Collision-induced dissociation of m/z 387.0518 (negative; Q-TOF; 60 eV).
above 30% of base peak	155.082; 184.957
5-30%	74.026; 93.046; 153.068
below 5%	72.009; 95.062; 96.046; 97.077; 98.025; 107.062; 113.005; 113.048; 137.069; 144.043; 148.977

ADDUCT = [M+HCOO]-
FORMULA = C15H16Cl2N2O3
SMILES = O=C1COC2CCN(C(=O)Cc3ccc(Cl)c(Cl)c3)CC2N1
NAME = 6-[2-(3,4-dichlorophenyl)acetyl]-octahydro-2H-pyrido[4,3-b][1,4]oxazin-3-one
